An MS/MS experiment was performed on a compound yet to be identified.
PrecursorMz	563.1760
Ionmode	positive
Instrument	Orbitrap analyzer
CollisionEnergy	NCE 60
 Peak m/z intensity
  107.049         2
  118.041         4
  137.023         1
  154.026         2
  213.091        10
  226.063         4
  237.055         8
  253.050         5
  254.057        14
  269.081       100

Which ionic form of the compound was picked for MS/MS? [M+H]+. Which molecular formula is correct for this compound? C27H30O13. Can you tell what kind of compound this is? Isoflavonoids / Isoflavonoid O-glycosides. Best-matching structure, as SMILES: COc1ccc(-c2coc3cc(OC4OC(COC5OCC(O)(CO)C5O)C(O)C(O)C4O)ccc3c2=O)cc1. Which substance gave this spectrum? 4'-Methoxy-7-[6-O-D-apio-beta-D-furanosyl-beta-D-glucopyranosyloxy]isoflavone. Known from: Glycosmis pentaphylla.
